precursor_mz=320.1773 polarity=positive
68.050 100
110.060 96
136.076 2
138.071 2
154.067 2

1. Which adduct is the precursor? [M+H]+
2. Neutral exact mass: 319.1696
3. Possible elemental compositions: C18H26NO2P (-0.3 ppm), C17H22FN3O2 (+1.3 ppm), C12H23ClFN7 (+4.0 ppm); 21 CHNOPSFCl formulas within 10 ppm
4. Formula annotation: C17H22FN3O2
5. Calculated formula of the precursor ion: C17H23FN3O2+
6. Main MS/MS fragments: 110.060 C6H8NO+, 68.050 C4H6N+
7. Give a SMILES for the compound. Cc1ccc(F)cc1NC(=O)C(C)N(C)Cc1c(C)noc1C
8. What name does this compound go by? 2-{[(3,5-dimethyl-1,2-oxazol-4-yl)methyl](methyl)amino}-N-(5-fluoro-2-methylphenyl)propanamide
9. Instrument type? Bruker timsTOF Pro 2
10. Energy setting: 40 eV
11. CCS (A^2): 178.0
